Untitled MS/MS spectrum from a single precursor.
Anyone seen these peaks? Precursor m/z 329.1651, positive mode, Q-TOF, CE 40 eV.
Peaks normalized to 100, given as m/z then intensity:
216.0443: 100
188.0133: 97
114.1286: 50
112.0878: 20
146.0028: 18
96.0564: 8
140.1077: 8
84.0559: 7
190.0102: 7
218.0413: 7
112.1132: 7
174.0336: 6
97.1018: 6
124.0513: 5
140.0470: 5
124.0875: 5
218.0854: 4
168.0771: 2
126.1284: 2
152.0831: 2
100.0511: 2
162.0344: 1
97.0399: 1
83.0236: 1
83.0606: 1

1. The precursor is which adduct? [M+H]+
2. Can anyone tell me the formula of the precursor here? C14H25N4O3S+
3. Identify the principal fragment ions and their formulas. 216.0443 C7H10N3O3S+, 114.1286 C7H16N+, 112.0878 C5H10N3+
4. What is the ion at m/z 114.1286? C7H16N+
5. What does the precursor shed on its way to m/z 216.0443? C7H15N
6. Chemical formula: C14H24N4O3S
7. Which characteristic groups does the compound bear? amide; piperidine
8. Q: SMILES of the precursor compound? CCn1c(C)nnc1S(=O)(=O)CC(=O)N1C(C)CCCC1C
